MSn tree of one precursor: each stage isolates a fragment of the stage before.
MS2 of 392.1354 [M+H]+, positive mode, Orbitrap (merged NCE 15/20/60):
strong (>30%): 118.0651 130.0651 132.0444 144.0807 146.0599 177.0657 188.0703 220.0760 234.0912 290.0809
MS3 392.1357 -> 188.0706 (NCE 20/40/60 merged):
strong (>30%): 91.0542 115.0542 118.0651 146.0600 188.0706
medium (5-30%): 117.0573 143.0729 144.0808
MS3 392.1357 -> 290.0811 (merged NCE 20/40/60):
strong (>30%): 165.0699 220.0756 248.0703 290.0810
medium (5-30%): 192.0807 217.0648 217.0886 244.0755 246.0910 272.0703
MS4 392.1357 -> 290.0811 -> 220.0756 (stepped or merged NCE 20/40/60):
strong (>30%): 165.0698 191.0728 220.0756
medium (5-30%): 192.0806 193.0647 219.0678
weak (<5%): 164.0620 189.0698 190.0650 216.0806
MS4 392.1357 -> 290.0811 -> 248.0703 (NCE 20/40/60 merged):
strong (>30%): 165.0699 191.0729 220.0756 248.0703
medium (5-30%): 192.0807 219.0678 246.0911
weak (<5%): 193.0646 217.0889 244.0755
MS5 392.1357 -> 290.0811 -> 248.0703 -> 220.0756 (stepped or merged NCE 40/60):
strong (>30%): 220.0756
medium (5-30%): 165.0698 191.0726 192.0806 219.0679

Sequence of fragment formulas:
C20H18N5O4+ -(C9H8N4O2)-> C11H10NO2+
- Candidate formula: C20H17N5O4
- SMILES: O=C(Cn1nnc2ccccc2c1=O)NC(Cc1c[nH]c2ccccc12)C(=O)O
